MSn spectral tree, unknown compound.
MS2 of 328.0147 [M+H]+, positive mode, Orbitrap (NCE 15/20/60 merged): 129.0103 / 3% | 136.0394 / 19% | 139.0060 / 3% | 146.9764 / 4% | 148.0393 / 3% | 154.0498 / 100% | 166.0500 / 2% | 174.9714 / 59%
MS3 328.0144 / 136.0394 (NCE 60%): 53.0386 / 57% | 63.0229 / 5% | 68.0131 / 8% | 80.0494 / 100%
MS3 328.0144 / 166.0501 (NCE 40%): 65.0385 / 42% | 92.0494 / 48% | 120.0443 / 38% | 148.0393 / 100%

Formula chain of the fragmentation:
C14H12Cl2NO4+, minus C7H6Cl2O2 gives C7H6NO2+
C14H12Cl2NO4+, minus C6H4Cl2O gives C8H8NO3+
1. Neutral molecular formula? C14H11Cl2NO4
2. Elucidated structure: c1cc(C(=O)O)c(O)cc1NCc1cc(Cl)cc(Cl)c1O
